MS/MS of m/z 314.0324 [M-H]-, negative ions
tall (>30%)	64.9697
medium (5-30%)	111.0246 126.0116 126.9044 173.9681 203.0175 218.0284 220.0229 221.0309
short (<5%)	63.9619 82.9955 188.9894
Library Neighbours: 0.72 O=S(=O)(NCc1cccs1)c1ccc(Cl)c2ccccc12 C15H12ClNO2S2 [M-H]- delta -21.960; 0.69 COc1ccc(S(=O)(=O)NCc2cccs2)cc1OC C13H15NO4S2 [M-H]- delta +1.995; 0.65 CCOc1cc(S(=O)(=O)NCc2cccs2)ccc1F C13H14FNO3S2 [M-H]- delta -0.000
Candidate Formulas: C10H19Cl2N3S2 (-0.2 ppm), C13H14FNO3S2 (-0.8 ppm), C11H6ClN9O (+4.1 ppm); 33 CHNOPSFCl formulas within 5 ppm
Formula: C13H14FNO3S2
Precursor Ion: C13H13FNO3S2-
Fragments: 173.9681 C5H4NO2S2-; 111.0246 C6H4FO-; 82.9955 C4H3S-; 64.9697 HO2S-; 63.9619 O2S-
Smiles: CCOc1ccc(S(=O)(=O)NCc2ccsc2)cc1F
Instrument: Orbitrap ID-X
Collision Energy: 45% (normalized)
